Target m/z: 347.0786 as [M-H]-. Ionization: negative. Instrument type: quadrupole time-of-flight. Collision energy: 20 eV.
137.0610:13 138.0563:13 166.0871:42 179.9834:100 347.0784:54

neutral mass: 348.0852
formula: C15H16ClF3N2O2
fragments: 179.9834 C6H2ClF3N-; 166.0871 C9H12NO2-; 137.0610 C8H9O2-
smiles: O=C(NCC1(C2(O)CCC2)CC1)c1ncc(C(F)(F)F)cc1Cl
name: 3-chloro-N-{[1-(1-hydroxycyclobutyl)cyclopropyl]methyl}-5-(trifluoromethyl)pyridine-2-carboxamide
